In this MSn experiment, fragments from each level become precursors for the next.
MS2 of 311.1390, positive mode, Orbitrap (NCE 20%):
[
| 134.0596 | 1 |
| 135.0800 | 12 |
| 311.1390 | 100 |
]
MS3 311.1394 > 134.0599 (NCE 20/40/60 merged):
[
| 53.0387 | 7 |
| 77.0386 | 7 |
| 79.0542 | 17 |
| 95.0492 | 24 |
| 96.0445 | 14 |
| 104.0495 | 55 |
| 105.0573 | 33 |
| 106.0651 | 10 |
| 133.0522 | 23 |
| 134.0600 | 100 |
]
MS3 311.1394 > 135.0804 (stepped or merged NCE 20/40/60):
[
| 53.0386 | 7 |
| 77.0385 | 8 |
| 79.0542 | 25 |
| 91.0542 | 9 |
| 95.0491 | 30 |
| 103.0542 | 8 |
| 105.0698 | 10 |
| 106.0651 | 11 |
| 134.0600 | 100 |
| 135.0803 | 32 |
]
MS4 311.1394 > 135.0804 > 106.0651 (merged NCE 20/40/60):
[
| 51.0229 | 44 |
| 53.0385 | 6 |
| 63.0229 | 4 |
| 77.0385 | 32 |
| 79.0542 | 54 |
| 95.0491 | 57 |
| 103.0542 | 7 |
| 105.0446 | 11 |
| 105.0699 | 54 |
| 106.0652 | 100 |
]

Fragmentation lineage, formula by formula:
C18H19N2O3+ -(C10H11NO2)-> C8H8NO+
C18H19N2O3+ -(C9H8N2O2)-> C9H11O+
{"adduct": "[M+H]+", "formula": "C18H18N2O3", "smiles": "COc1ccc(CCNC(=O)c2cc3nc(C)ccc3o2)cc1"}
